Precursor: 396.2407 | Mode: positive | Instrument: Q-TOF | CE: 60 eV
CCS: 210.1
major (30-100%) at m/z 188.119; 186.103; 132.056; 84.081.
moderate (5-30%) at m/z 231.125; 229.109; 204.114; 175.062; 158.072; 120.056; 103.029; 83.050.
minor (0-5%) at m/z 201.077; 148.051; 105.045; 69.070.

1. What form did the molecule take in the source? [M+H]+
2. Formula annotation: C22H29N5O2
3. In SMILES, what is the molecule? CC1CC1C(=O)N1CCCCC1c1nc(-c2ccnc(N3CCCCC3)c2)no1
